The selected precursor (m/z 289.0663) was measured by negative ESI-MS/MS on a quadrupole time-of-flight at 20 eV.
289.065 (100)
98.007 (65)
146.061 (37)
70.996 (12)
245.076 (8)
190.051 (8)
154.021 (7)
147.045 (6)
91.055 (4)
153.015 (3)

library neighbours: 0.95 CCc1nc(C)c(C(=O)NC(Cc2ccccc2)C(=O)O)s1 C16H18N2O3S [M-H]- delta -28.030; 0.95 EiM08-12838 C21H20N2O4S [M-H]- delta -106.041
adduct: [M-H]-
neutral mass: 290.0725
candidate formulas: C14H11F5O (+2.0 ppm), C10H13F2N4O2P (-2.9 ppm), C14H14N2O3S (+3.7 ppm); 56 CHNOPSFCl formulas within 10 ppm
formula: C14H14N2O3S
fragments: 245.076 C13H13N2OS-; 146.061 C9H8NO-; 98.007 C4H4NS-
groups: carboxylic acid, amide, benzene ring, thiazole
name: (2S)-2-[(4-methyl-1,3-thiazol-5-yl)formamido]-3-phenylpropanoic acid
smiles: Cc1ncsc1C(=O)NC(Cc1ccccc1)C(=O)O
